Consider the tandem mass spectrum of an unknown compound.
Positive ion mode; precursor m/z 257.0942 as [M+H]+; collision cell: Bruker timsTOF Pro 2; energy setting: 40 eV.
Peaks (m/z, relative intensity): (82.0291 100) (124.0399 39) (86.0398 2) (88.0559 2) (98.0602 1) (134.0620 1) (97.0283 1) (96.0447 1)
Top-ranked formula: C11H13FN2O4. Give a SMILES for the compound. Cc1noc(C)c1C(=O)N1CCC(F)(C(=O)O)C1.
